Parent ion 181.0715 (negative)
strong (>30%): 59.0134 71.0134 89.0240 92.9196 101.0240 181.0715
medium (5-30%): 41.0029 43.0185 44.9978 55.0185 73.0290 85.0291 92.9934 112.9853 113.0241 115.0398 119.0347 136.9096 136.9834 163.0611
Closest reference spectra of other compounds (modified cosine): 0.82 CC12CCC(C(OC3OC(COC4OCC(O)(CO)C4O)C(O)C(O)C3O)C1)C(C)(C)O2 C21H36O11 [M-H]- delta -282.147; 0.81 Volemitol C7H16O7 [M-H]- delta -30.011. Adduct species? [M-H]-. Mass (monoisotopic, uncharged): 182.0790. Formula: C6H14O6. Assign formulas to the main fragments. 89.0240 C3H5O3-, 71.0134 C3H3O2-, 59.0134 C2H3O2-. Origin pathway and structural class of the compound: Carbohydrates / Saccharides. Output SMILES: OCC(O)C(O)C(O)C(O)CO. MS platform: Orbitrap ID-X. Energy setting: stepped or merged NCE 20/30/60.
